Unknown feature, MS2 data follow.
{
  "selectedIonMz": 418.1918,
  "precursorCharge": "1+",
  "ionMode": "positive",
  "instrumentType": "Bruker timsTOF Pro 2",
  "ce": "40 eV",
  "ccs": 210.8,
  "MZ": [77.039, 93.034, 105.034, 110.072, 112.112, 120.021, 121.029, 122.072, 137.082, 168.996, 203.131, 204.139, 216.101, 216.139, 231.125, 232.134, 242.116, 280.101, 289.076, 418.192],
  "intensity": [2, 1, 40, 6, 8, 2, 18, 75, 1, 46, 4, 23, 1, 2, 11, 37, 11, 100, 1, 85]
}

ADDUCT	[M+H]+
FORMULA	C20H27N5O3S
SMILES	CC1CC(C)CN(S(=O)(=O)c2cccc(C(=O)NCc3nnc4n3CCC4)c2)C1
